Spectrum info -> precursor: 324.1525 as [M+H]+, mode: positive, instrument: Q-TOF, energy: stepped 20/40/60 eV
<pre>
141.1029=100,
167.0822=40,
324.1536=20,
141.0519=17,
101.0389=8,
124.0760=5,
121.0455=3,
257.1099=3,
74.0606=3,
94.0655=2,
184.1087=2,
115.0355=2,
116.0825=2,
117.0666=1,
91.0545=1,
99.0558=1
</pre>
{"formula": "C16H19F2N3O2", "rdbe": "8", "groups": "amide, urea, benzene ring, aryl fluoride", "smiles": "CC(NC(=O)N1CC(NC(=O)C2CC2)C1)c1cccc(F)c1F"}
